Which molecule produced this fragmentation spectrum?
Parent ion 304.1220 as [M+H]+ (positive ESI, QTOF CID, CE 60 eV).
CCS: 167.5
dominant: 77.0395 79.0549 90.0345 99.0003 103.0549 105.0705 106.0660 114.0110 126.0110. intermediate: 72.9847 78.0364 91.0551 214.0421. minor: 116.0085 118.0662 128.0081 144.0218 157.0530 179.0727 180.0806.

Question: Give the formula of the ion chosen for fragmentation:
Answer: C16H19ClN3O+
Question: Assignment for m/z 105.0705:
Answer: C8H9+
Question: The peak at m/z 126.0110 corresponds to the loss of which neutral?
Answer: C10H14N2O
Question: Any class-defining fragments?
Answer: 91.0551 = benzyl/tropylium; 77.0395 = phenyl
Question: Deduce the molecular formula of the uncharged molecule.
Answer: C16H18ClN3O
Question: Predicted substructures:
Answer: amide; tertiary amine; benzene ring; pyridine; aryl chloride
Question: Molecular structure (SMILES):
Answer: CN(Cc1ncccc1Cl)C(CC(N)=O)c1ccccc1
